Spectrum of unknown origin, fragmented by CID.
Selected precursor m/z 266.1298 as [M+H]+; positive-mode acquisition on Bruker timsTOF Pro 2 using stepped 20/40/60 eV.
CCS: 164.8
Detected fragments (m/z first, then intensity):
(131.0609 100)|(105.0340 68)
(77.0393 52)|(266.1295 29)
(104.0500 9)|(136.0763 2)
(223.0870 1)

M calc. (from [M+H]+): 266.1298 - 1.0073 = 265.1225 Da
10 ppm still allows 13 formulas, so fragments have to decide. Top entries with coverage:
C13H16FN3O2 -0.5 ppm, 100%
C16H15N3O +3.8 ppm, 100%
C13H19N3OS -8.9 ppm, 100%
C9H12FN9 +9.6 ppm, 69%
Fragment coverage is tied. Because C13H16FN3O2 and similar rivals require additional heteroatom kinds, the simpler C16H15N3O is chosen (+3.8 ppm; RDBE 11).
Fragment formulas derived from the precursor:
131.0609 C8H7N2+, loss of C8H9NO
105.0340 C7H5O+, loss of C9H11N3; benzoyl
104.0500 C7H6N+, loss of C9H10N2O
77.0393 C6H5+, loss of C10H11N3O; phenyl
Here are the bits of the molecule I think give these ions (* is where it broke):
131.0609 *Cc1nc2ccccc2[nH]1
105.0340 *C(=O)c1ccccc1
77.0393 *c1ccccc1
Hence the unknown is CN(Cc1nc2ccccc2[nH]1)C(=O)c1ccccc1, corresponding to C16H15N3O.
